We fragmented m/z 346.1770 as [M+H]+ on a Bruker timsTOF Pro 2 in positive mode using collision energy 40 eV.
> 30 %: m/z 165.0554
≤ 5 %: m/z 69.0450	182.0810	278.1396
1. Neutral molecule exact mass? 345.1689
2. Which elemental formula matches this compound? C18H23N3O4
3. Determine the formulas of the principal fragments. 165.0554 C9H9O3+
4. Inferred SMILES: COc1cc(CO)ccc1C(=O)NC1CC(Cn2ccnc2)CC1O
